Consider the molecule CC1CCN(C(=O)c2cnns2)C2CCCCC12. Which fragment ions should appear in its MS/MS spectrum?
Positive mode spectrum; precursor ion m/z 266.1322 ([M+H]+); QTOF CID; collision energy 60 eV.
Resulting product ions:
98.060   42
95.086   46
93.069   33
91.054   40
81.070   100
79.054   91
77.038   61
67.054   57
